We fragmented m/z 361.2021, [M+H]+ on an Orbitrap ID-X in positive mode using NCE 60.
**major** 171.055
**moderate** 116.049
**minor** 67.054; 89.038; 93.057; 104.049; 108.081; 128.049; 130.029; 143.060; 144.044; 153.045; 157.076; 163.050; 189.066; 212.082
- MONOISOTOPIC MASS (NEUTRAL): 360.1950
- Candidate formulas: C22H24N4O (-0.5 ppm), C12H22F2N10O (+0.6 ppm), C19H33FOS2 (-2.4 ppm), C19H25FN4O2 (-3.7 ppm); 25 CHNOPSFCl formulas within 5 ppm
- Neutral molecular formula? C22H24N4O
- Translate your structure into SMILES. N1(C(=O)c2ccnn2-c2ccccc2)CCC(N(C)c2ccccc2)CC1
- Which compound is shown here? N-methyl-N-phenyl-1-(1-phenyl-1H-pyrazole-5-carbonyl)piperidin-4-amine
